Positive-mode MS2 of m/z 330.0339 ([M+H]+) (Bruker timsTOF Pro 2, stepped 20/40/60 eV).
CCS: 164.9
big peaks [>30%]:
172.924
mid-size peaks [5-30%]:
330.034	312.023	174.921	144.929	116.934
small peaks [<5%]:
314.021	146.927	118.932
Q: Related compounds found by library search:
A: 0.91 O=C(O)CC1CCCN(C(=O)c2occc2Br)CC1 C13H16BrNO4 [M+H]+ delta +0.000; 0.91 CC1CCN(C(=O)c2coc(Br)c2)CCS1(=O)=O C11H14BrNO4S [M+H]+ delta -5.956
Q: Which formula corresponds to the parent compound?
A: C13H16BrNO4
Q: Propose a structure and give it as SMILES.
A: O=C(O)CC1CCCN(C(=O)c2coc(Br)c2)CC1
